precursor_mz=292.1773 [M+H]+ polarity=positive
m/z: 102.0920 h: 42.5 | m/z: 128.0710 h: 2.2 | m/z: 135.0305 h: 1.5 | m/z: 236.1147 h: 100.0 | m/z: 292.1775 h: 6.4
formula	C14H21N5O2
fragments	236.1147 C10H14N5O2+; 102.0920 C5H12NO+
groups	nitrile; urea; morpholine; pyrazole
smiles	CC1CN(C(=O)Nc2nn(C(C)(C)C)cc2C#N)CCO1
instrument	Bruker timsTOF Pro 2
collision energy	20 eV
ccs	172.6
